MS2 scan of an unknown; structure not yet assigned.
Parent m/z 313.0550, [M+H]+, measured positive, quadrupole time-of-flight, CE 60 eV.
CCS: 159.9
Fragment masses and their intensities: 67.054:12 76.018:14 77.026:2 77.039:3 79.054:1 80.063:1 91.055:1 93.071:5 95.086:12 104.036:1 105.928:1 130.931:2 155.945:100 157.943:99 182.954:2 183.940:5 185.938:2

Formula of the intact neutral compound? C13H17BrN2O2. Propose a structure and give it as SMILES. O=C(NC1CCCC1CCO)c1ncccc1Br.
